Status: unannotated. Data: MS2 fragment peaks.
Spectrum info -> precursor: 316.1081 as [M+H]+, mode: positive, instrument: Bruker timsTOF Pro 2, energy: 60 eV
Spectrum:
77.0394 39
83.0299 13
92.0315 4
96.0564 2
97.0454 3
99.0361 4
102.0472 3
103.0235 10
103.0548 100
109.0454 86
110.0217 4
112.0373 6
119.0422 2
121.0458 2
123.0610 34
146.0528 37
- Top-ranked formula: C14H13F4N3O
- Substructures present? amide, benzene ring, pyrazole, trifluoromethyl, aryl fluoride
- Annotation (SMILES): Cn1ncc(NC(=O)CCc2ccccc2F)c1C(F)(F)F
